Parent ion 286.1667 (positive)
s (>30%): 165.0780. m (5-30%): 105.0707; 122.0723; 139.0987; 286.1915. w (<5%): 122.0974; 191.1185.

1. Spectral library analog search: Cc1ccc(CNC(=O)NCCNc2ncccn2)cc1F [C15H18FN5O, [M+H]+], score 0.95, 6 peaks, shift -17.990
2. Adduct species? [M+H]+
3. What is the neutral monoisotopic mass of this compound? 285.1590
4. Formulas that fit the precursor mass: C15H19N5O (+1.6 ppm), C15H27NS2 (+3.3 ppm), C13H24N3O2P (-4.2 ppm), C10H19F4N5 (+6.2 ppm), C12H25F2NO2S (+7.1 ppm); 15 CHNOPSFCl formulas within 10 ppm
5. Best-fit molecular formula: C15H19N5O
6. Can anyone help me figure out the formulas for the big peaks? 165.0780 C7H9N4O+; 139.0987 C6H11N4+; 122.0723 C6H8N3+; 105.0707 C8H9+
7. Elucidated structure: Cc1ccc(CNC(=O)NCCNc2ncccn2)cc1
8. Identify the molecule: 3-[(4-methylphenyl)methyl]-1-{2-[(pyrimidin-2-yl)amino]ethyl}urea
9. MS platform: Bruker timsTOF Pro 2
10. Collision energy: 20 eV
11. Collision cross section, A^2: 169.8
